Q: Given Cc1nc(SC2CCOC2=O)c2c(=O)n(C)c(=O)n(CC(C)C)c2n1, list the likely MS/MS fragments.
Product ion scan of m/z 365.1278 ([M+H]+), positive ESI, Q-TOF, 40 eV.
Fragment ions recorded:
263.060 / 100.0
251.060 / 80.7
225.044 / 40.2
224.037 / 33.7
230.080 / 21.5
307.123 / 17.8
223.029 / 17.5
309.065 / 14.1
319.123 / 13.3
265.059 / 7.0
280.098 / 6.9
226.043 / 6.8
165.012 / 6.7
CCS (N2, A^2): 182.1
